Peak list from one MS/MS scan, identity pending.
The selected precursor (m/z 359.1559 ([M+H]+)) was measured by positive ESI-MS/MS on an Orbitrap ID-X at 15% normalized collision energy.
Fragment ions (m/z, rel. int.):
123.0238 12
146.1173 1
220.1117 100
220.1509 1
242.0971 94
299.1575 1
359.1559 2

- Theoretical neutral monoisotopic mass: 358.1481
- Determine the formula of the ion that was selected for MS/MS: C23H20FN2O+
- Main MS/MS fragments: 242.0971 C15H13FNO+, 220.1117 C16H14N+, 123.0238 C7H4FO+
- Give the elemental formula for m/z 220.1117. C16H14N+
- m/z 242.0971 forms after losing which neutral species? C8H7N
- Molecular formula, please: C23H19FN2O
- RDB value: 15
- Contained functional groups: amide; benzene ring; indole; aryl fluoride
- Which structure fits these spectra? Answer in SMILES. O=C(NCC(c1ccccc1)c1c[nH]c2ccccc12)c1ccccc1F
